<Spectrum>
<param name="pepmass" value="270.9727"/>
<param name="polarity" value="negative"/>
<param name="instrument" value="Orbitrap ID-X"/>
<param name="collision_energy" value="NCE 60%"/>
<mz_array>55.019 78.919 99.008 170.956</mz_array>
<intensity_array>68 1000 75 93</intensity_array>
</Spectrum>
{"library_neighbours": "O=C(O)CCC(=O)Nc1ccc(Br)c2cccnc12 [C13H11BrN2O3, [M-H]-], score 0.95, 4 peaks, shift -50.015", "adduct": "[M-H]-", "formula": "C9H9BrN2O3", "smiles": "O=C(O)CCC(=O)Nc1ccc(Br)cn1", "name": "Bikinin"}
